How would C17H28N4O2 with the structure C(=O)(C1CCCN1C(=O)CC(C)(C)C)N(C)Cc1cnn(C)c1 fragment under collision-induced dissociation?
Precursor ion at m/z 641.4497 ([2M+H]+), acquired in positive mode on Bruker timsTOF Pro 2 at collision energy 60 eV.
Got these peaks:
strong (>30%): 95.061 [C5H7N2+]
medium (5-30%): 70.065 [C4H8N+] 141.103 [C7H13N2O+] 168.137 [C10H18NO+] 176.144
weak (<5%): 196.133 [C11H18NO2+]
Collision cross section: 255.5
